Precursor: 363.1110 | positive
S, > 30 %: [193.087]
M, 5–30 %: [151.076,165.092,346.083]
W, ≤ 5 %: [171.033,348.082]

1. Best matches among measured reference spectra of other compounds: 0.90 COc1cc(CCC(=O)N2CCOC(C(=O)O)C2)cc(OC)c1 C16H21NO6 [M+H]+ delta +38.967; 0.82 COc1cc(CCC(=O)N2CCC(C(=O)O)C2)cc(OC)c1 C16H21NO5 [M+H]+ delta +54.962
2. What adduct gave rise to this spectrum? [M+H]+
3. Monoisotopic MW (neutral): 362.1033
4. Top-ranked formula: C18H19ClN2O4
5. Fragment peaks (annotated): 346.083 C18H17ClNO4+; 193.087 C11H13O3+; 165.092 C10H13O2+; 151.076 C9H11O2+
6. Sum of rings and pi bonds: 10
7. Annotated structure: C(=O)(CCc1cc(OC)cc(OC)c1)Nc1ccc(Cl)c(C(N)=O)c1
8. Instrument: Bruker timsTOF Pro 2
9. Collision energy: 20 eV
10. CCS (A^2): 178.1
